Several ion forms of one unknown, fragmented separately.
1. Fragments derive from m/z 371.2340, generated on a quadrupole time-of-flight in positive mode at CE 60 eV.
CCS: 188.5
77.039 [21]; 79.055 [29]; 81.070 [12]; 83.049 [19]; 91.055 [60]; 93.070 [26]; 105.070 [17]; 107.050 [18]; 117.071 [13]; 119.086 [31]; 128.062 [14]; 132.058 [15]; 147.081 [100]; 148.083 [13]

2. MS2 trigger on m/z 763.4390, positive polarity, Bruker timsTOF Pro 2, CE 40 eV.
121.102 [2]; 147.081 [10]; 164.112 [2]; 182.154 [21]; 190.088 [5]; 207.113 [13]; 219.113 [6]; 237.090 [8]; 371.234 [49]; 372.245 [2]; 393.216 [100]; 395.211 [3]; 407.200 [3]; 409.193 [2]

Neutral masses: 370.2267 from 371.2340 as [M+H]+; 370.2249 from 763.4390 as [2M+Na]+.
Formula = C22H30N2O3
Fragments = from the [M+H]+ precursor, 147.081 C10H11O+; 119.086 C9H11+; 93.070 C7H9+; 91.055 C7H7+; 79.055 C6H7+
Smiles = N1(C(=O)NCCc2ccc3c(c2)CCO3)CC2(CCC2)C1C1CCOCC1
